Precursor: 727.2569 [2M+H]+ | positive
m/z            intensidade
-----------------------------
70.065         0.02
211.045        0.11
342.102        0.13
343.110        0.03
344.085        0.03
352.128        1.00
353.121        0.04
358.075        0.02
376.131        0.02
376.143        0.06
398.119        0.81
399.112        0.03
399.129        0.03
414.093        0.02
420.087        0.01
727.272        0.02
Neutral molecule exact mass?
363.1253
What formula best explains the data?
C17H21N3O4S
Give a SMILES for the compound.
CC1Cc2cc(S(=O)(=O)N3CCOC(c4cnn(C)c4)C3)ccc2O1
Instrument:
Bruker timsTOF Pro 2
Which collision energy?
stepped 20/40/60 eV
Collision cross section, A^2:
248.3
